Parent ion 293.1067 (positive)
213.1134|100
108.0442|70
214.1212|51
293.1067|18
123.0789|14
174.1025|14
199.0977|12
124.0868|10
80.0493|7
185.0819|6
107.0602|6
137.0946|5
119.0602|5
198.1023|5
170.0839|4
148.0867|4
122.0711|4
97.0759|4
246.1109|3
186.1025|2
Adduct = [M+H]+
Formula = C13H16N4O2S
Groups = sulfone, pyridine, pyrimidine
Smiles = CCc1cc(NCc2ccc(S(C)(=O)=O)nc2)ncn1
Instrument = Orbitrap ID-X
Collision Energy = 45% (normalized)
